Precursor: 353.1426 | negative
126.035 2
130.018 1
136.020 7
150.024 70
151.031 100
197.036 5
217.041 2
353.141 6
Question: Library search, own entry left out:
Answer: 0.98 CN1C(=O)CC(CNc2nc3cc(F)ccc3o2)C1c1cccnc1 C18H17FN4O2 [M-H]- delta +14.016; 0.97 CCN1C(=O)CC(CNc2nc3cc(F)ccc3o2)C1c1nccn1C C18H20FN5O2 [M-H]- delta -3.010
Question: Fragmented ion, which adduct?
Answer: [M-H]-
Question: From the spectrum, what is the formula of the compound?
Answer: C19H19FN4O2
Question: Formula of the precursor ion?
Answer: C19H18FN4O2-
Question: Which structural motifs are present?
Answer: lactam, benzene ring, pyridine, aryl fluoride
Question: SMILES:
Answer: c1(F)ccc2oc(NCC3CC(=O)N(CC)C3c3cccnc3)nc2c1
Question: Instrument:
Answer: Bruker timsTOF Pro 2
Question: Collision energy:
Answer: 40 eV
Question: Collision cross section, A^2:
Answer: 183.3
